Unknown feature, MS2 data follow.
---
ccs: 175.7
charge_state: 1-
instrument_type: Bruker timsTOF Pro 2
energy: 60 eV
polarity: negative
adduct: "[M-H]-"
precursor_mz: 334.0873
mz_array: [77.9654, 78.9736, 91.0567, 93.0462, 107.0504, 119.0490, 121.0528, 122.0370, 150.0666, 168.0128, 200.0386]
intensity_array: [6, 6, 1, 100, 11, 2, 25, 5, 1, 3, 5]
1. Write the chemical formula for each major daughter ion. 200.0386 C8H10NO3S-, 168.0128 C7H6NO2S-, 107.0504 C7H7O-, 93.0462 C5H5N2-, 78.9736 HNO2S-, 77.9654 NO2S-
2. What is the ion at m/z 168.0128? C7H6NO2S-
3. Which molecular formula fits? C15H17N3O4S
4. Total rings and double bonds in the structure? 9
5. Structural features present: amide; methoxy; sulfonamide; benzene ring; pyridine
6. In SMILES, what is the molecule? c1c(C)ccc(OC)c1S(=O)(=O)NCC(=O)Nc1cccnc1
7. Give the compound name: 2-(2-methoxy-5-methylbenzenesulfonamido)-N-(pyridin-3-yl)acetamide
